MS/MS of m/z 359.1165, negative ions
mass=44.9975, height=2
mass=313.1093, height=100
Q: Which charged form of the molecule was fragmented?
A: [M+HCOO]-
Q: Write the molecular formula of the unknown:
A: C16H15FN4O2
Q: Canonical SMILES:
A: O=C(NCc1cncc(N2CCCC2=O)c1)c1cncc(F)c1
Q: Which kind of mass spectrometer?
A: Orbitrap ID-X
Q: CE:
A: NCE 15%
